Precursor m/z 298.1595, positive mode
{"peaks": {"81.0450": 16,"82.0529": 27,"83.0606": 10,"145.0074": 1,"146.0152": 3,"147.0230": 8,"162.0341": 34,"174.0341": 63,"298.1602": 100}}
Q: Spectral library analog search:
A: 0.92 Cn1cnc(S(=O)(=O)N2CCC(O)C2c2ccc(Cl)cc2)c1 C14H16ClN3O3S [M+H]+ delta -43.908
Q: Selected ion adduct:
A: [M+H]+
Q: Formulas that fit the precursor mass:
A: C13H28ClNO2S (-2.4 ppm), C14H23N3O2S (+3.8 ppm), C13H25ClFNO3 (+5.1 ppm), C9H24ClN7S (+6.7 ppm), C19H23NS (-9.7 ppm); 23 CHNOPSFCl formulas within 10 ppm
Q: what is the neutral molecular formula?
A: C14H23N3O2S
Q: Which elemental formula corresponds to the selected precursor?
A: C14H24N3O2S+
Q: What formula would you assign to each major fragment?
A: 83.0606 C4H7N2+, 82.0529 C4H6N2+, 81.0450 C4H5N2+
Q: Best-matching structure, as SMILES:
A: c1nc(S(=O)(=O)N2CC3(CCCC3)C2C(C)C)cn1C
Q: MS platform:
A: Bruker timsTOF Pro 2
Q: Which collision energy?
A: stepped 20/40/60 eV
Q: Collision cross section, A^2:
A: 171.0
